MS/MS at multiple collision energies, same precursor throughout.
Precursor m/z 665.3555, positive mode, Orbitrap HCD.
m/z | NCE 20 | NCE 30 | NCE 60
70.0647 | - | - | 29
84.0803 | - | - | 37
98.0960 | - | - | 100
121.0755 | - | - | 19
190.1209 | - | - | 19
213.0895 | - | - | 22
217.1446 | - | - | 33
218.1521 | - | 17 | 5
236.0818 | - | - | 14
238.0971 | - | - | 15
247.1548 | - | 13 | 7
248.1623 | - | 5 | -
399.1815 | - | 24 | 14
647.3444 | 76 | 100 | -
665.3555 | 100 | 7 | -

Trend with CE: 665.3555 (C37H45N8O4+) dominant early, 98.0960 (C6H12N+) dominant late.
Adduct: [M+H]+
Fragments: 647.3444 C37H43N8O3+; 399.1815 C24H23N4O2+; 247.1548 C13H19N4O+; 238.0971 C14H12N3O+; 236.0818 C14H10N3O+; 218.1521 C12H18N4+; 217.1446 C12H17N4+; 190.1209 C10H14N4+
Formula: C37H44N8O4
Smiles: c1(Nc2cc(-c3ccnc(N4CCn5c(cc6c5CC(C)(C)C6)C4=O)c3CO)cn(C)c2=O)ccc(N2CCN(C3COC3)CC2C)cn1
Name: Fenebrutinib
